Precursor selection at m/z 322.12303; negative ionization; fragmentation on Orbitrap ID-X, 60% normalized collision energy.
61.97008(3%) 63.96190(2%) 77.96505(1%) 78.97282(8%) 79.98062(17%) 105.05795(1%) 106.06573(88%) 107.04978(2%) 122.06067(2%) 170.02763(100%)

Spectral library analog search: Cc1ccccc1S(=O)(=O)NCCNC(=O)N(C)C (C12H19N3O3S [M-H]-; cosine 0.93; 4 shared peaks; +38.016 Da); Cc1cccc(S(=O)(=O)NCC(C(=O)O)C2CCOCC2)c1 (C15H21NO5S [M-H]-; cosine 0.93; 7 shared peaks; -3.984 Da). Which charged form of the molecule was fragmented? [M-H]-. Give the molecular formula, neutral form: C15H21N3O3S. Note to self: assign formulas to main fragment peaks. 170.02763 C7H8NO2S-, 106.06573 C7H8N-, 79.98062 H2NO2S-, 78.97282 HNO2S-. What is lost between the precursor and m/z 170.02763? C8H12N2O. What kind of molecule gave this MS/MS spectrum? Benzenesulfonamides. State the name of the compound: gliclazide. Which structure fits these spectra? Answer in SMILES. Cc1ccc(S(=O)(=O)NC(=O)NN2CC3CCCC3C2)cc1.
